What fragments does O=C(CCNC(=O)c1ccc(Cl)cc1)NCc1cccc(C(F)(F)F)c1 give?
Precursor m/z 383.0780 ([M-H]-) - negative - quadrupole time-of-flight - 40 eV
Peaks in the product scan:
82.0305   7 / 145.0272   100 / 153.0523   26 / 153.0574   4 /
154.0072   78 / 159.0411   13 / 159.0450   5 / 169.0494   2 /
172.0388   4 / 173.0566   9 / 173.0606   15 / 174.0519   7 /
175.0428   3 / 176.0520   10 / 196.0568   23 / 200.0339   24 /
216.0627   78 / 228.0640   54
CCS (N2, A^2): 185.7
